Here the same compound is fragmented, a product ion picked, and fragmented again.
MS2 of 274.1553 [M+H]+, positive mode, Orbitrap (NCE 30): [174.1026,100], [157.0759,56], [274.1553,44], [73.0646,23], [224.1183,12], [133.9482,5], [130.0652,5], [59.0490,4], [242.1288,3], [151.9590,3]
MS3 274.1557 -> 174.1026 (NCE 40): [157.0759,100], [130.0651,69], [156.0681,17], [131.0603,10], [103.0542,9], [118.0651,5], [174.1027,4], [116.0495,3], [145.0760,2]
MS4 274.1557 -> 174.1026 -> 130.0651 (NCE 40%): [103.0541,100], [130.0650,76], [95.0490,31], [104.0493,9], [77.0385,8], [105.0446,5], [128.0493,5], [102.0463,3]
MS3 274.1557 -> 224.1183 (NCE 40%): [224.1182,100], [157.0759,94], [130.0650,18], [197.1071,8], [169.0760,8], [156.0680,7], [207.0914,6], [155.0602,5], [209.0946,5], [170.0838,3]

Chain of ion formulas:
C15H20N3O2+ -(C5H8O2)-> C10H12N3+ -(CH4N2)-> C9H8N+
C15H20N3O2+ -(CH6O2)-> C14H14N3+
formula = C15H19N3O2
smiles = COCC(C)C(=O)NCc1ccccc1-n1ccnc1
